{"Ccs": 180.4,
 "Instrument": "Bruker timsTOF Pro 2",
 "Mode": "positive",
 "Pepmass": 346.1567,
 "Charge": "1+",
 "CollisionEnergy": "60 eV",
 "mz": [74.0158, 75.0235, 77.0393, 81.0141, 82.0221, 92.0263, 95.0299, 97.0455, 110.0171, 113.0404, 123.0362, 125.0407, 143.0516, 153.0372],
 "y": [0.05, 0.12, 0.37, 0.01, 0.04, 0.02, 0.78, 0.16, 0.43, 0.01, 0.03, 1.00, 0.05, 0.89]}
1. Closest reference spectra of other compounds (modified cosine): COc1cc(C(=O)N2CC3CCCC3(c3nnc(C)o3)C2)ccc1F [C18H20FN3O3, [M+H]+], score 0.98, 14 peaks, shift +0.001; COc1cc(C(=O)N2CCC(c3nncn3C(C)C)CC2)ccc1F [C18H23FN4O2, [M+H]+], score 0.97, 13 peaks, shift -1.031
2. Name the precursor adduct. [M+H]+
3. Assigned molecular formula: C18H20FN3O3
4. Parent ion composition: C18H21FN3O3+
5. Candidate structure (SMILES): COc1cc(C(=O)N2CCCC(c3noc(C4CC4)n3)C2)ccc1F
